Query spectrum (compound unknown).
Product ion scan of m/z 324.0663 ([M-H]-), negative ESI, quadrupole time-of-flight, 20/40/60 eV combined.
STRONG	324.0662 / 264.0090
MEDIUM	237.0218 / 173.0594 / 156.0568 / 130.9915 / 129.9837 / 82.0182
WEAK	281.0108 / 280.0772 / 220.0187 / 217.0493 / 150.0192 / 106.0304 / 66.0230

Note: [M-H]- assumed; M = 324.0663 + 1.0073 = 325.0736 Da.
Note: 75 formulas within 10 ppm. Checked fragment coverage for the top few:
C13H15N3O5S +1.0 ppm, 100%
C15H12N5O2P +2.2 ppm, 99%
C14H11N7OS -3.1 ppm, 97%
C8H16ClN7O3S +3.7 ppm, 100%
Although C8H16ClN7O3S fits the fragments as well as C13H15N3O5S does, the formula is C13H15N3O5S (+1.0 ppm, RDBE 8).
Interpreting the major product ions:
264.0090 C10H6N3O4S-, loss of C3H8O
220.0187 C9H6N3O2S-, loss of C4H8O3
130.9915 C3H3N2O2S-, loss of C10H11NO3
66.0230 C3H2N2-, loss of C10H12NO5S
Matched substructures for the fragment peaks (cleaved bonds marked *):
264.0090 *c1ccc(C(=O)O)cc1NS(=O)(=O)c1ncc[nH]1
220.0187 *c1ccc(*)c(NS(=O)(=O)c2ncc[nH]2)c1
130.9915 *S(=O)(=O)c1ncc[nH]1
66.0230 *c1ncc[nH]1
Identified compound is 3-(1H-imidazole-2-sulfonamido)-4-propoxybenzoic acid; C13H15N3O5S; CCCOc1ccc(C(=O)O)cc1NS(=O)(=O)c1ncc[nH]1
